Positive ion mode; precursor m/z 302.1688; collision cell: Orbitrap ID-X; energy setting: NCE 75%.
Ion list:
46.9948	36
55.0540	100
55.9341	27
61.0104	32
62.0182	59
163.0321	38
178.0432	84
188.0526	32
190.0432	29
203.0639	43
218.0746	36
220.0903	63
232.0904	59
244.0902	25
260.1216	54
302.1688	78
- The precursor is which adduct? [M+H]+
- Exact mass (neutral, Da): 301.1613
- Composition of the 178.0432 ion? C8H8N3S+
- what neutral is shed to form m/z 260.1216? C3H6
- MolecularFormula: C17H23N3S
- Present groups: aniline nitrogen, thiophene, pyrimidine
- Suggested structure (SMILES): CC1CCc2c(sc3ncnc(N4CCCCCC4)c23)C1
- Which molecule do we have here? 4-(1-azepanyl)-7-methyl-5,6,7,8-tetrahydro[1]benzothieno[2,3-d]pyrimidine
